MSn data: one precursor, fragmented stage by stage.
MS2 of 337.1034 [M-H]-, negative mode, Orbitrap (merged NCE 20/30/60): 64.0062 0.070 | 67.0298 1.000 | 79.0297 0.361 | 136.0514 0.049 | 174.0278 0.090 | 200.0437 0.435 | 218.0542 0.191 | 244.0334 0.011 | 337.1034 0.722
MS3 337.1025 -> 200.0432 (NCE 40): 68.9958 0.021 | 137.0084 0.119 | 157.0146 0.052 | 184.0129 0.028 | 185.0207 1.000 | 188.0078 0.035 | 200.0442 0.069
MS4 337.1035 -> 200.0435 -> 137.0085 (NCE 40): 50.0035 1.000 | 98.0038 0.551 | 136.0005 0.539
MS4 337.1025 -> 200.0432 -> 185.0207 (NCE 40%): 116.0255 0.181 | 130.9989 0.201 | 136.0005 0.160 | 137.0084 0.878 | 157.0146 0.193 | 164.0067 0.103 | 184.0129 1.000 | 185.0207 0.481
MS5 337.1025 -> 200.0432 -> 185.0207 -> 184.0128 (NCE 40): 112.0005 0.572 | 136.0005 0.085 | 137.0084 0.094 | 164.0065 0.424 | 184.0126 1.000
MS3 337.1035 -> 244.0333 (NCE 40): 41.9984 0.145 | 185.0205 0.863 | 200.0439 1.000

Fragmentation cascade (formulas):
C14H12F3N6O- -(C6H7N3O)-> C8H5F3N3- -(CH3)-> C7H2F3N3- -(H)-> C7HF3N3-
Formula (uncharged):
C14H13F3N6O
Give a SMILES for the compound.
n1(C)nc(C(F)(F)F)c2cc(C(=O)NCCn3cccn3)cnc21
